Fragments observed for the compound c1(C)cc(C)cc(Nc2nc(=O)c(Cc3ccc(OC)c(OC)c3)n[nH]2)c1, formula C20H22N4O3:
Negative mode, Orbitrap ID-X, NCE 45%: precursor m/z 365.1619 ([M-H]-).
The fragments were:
DOMINANT (above 30% of base peak): m/z 145.076
INTERMEDIATE (5-30%): m/z 335.113 [C18H15N4O3-],349.129 [C19H17N4O3-],146.024,41.998 [CNO-],321.134 [C18H17N4O2-],228.100 [C12H12N4O-],292.107,147.031,187.037
MINOR (below 5%): m/z 175.050,350.137 [C19H18N4O3-],189.029,307.119 [C17H15N4O2-],365.160 [C20H21N4O3-],160.039,161.047,161.023
